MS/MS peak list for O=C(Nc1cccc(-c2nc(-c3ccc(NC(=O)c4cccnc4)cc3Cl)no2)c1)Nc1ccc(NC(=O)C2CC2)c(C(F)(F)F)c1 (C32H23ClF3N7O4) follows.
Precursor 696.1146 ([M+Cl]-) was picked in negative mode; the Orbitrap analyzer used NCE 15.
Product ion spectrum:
243.0739 234
269.0532 265
390.0746 288
416.0540 999
660.1359 487 C32H22ClF3N7O4-
